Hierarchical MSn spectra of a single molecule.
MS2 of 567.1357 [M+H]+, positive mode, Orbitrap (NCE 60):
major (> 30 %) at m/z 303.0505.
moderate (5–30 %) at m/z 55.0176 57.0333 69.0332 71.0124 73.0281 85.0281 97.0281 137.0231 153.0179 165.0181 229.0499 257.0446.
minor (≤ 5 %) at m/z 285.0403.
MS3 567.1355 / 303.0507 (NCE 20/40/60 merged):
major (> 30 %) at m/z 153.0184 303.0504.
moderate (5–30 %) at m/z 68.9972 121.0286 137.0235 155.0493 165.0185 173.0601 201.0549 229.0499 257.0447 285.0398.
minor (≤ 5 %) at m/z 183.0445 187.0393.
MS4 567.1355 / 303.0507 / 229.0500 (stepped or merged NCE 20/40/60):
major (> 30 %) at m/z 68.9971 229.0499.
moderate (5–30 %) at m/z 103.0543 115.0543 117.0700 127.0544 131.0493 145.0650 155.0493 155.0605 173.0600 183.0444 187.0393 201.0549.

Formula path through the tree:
C25H27O15+, minus C10H16O8 gives C15H11O7+
formula: C25H26O15
class: Flavonoid glycosides
name: Quercetin 3-xylosyl-(1->2)-alpha-L-arabinofuranoside
smiles: c1c(-c2oc3cc(O)cc(O)c3c(=O)c2OC2OC(CO)C(O)C2OC2OCC(O)C(O)C2O)ccc(O)c1O
